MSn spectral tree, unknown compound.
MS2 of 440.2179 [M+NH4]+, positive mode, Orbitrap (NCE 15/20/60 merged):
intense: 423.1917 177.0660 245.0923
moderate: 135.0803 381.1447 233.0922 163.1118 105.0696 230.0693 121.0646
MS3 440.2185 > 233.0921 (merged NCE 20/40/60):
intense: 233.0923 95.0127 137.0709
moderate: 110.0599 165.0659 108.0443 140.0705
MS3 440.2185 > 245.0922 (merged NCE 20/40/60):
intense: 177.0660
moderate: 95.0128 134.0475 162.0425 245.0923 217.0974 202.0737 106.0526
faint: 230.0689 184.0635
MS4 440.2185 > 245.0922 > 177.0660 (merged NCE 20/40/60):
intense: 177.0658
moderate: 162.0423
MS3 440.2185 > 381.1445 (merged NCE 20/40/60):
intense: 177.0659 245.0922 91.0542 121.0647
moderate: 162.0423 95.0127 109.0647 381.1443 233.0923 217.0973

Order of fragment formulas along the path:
C24H30N3O5+ -(C12H17NO2)-> C12H13N2O3+
C24H30N3O5+ -(C11H17NO2)-> C13H13N2O3+ -(C4H4O)-> C9H9N2O2+
C24H30N3O5+ -(C3H9N)-> C21H21N2O5+
Anyone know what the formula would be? C24H26N2O5
Proposed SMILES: COc1ccc(NC(=O)c2ccco2)cc1NC(=O)COc1cc(C)ccc1C(C)C
